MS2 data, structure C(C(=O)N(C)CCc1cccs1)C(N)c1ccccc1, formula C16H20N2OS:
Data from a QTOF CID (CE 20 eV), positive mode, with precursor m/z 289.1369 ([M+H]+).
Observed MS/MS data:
168.0483 -- 1000 C8H10NOS+
111.0267 -- 358 C6H7S+
272.1109 -- 138 C16H18NOS+
106.0658 -- 112 C7H8N+
140.0532 -- 81 C7H10NS+
184.0800 -- 41 C9H14NOS+
131.0492 -- 40 C9H7O+
289.1369 -- 31 C16H21N2OS+
230.1007 -- 30 C14H16NS+
Collision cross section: 165.1
